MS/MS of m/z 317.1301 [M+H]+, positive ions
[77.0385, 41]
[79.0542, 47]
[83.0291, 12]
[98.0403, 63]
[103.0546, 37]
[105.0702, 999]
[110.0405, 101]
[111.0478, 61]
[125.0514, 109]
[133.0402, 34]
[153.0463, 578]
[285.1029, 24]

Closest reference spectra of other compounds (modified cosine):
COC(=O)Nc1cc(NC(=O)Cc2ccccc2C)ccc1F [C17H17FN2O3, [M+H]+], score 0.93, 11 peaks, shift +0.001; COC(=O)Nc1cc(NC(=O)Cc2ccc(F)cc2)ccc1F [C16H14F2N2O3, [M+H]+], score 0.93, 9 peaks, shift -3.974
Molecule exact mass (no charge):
316.1223
Assigned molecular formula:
C17H17FN2O3
Can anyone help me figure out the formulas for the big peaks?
153.0463 C7H6FN2O+; 125.0514 C6H6FN2+; 111.0478 C6H6FN+; 110.0405 C6H5FN+; 105.0702 C8H9+; 103.0546 C8H7+; 79.0542 C6H7+; 77.0385 C6H5+
Annotated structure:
COC(=O)Nc1cc(NC(=O)Cc2ccc(C)cc2)ccc1F
Instrument:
Bruker timsTOF Pro 2
Collision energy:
40 eV
CCS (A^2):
176.2
